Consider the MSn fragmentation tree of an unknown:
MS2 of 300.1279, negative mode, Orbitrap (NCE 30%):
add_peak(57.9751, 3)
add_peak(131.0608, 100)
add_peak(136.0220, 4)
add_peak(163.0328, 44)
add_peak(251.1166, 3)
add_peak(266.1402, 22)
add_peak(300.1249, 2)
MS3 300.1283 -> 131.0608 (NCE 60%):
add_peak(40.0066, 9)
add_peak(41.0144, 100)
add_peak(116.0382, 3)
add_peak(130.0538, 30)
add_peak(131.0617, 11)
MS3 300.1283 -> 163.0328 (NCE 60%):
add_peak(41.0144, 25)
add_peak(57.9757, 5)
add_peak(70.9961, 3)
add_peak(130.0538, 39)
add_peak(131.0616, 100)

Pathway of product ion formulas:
C15H18N5S- -(C7H11N3)-> C8H7N2S-
ADDUCT: [M-H]-
FORMULA: C15H19N5S
SMILES: Cc1ccc(NC(=S)NN(C)c2nc(C)cnc2C)cc1
